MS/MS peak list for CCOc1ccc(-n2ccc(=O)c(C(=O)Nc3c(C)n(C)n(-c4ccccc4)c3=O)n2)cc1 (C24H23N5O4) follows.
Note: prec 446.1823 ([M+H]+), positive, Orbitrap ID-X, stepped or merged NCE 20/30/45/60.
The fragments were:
MZ: 132.0443; RelativeIntensity: 21 / MZ: 133.0521; RelativeIntensity: 21 / MZ: 159.0551; RelativeIntensity: 11 / MZ: 160.0391; RelativeIntensity: 38 / MZ: 161.0834; RelativeIntensity: 13 / MZ: 187.0502; RelativeIntensity: 27 / MZ: 189.0783; RelativeIntensity: 10 / MZ: 215.0815; RelativeIntensity: 15 / MZ: 233.0920; RelativeIntensity: 22 / MZ: 261.0869; RelativeIntensity: 100 / MZ: 428.1712; RelativeIntensity: 14 / MZ: 446.1814; RelativeIntensity: 99
